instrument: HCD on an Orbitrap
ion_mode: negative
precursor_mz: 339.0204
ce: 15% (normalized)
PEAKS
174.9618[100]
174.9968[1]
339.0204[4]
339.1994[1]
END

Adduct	[M-H]-
Formula	C14H13ClN2O4S
Fragments	174.9618 C6H4ClO2S-
Smiles	O=C(O)CN(Cc1ccccn1)S(=O)(=O)c1cccc(Cl)c1
